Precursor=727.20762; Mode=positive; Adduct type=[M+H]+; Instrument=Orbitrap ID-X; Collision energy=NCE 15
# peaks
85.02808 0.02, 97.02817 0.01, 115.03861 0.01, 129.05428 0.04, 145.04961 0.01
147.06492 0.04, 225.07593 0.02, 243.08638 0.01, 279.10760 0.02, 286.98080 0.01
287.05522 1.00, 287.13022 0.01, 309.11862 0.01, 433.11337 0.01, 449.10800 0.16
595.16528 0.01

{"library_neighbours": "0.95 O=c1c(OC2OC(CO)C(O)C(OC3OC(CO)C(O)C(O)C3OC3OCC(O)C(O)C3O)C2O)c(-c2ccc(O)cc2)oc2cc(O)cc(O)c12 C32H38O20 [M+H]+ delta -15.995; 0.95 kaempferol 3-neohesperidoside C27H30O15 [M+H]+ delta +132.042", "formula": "C32H38O19", "fragments": "449.10800 C21H21O11+; 287.05522 C15H11O6+; 147.06492 C6H11O4+; 129.05428 C6H9O3+", "class": "Phenylpropanoids and polyketides / Flavonoids", "smiles": "CC1OC(OCC2OC(Oc3c(-c4ccc(O)cc4)oc4cc(O)cc(O)c4c3=O)C(OC3OCC(O)C(O)C3O)C(O)C2O)C(O)C(O)C1O", "name": "Camelliaside B", "reported_from": "Vicia faba, Phaseolus vulgaris, Camellia sinensis"}
